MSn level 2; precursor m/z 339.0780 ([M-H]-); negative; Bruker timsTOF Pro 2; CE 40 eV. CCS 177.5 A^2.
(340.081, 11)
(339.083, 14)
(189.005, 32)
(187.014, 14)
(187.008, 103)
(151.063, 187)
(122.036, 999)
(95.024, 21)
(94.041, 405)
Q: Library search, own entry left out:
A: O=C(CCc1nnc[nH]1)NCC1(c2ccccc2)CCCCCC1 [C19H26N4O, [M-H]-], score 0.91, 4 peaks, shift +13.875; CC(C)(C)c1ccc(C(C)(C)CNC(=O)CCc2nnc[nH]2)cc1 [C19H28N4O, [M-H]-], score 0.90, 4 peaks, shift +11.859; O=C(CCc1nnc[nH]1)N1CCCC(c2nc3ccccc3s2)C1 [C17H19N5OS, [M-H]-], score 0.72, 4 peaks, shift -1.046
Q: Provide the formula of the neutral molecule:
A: C15H18Cl2N4O
Q: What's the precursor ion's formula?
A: C15H17Cl2N4O-
Q: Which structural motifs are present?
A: amide; benzene ring; aryl chloride
Q: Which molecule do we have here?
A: N-[2-(3,4-dichlorophenyl)-2-methylpropyl]-3-(4H-1,2,4-triazol-3-yl)propanamide
Q: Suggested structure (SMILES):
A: CC(C)(CNC(=O)CCc1nnc[nH]1)c1ccc(Cl)c(Cl)c1
